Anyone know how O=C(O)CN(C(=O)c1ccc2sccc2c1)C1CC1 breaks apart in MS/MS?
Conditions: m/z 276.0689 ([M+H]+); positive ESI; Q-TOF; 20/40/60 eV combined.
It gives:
mz: 89.039, rel_int: 25 / mz: 89.041, rel_int: 3 / mz: 133.011, rel_int: 25 / mz: 133.014, rel_int: 6 / mz: 161.006, rel_int: 100.
